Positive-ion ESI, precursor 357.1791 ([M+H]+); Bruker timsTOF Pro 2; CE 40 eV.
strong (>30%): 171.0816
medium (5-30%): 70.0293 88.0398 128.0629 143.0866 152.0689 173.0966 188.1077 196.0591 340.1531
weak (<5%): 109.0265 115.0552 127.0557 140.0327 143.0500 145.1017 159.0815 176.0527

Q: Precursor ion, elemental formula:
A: C18H24F3N2O2+
Q: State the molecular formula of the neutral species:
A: C18H23F3N2O2
Q: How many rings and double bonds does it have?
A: 7
Q: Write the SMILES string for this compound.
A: CC1C(C(F)(F)F)OCCN1C(=O)c1ccc2c(c1)C(CN)CCC2
